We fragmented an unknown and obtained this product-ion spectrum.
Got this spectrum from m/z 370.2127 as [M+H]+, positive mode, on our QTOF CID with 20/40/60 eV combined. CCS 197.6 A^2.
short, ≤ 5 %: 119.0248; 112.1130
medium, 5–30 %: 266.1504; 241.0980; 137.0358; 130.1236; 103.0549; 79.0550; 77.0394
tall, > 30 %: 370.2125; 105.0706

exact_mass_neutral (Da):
369.2052
Which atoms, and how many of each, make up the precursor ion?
C21H28N3O3+
Major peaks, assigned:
241.0980 C14H13N2O2+, 137.0358 C6H5N2O2+, 105.0706 C8H9+
Fragment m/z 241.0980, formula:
C14H13N2O2+
Proposed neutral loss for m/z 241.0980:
C7H15NO
Key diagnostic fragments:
77.0394 = phenyl
Give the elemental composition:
C21H27N3O3
Determine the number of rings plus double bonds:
10
Which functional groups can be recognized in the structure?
alcohol; urea; benzene ring; pyridine; piperidine
2D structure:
CC(O)C1CCN(C(=O)Nc2ccc(OCCc3ccccc3)nc2)CC1
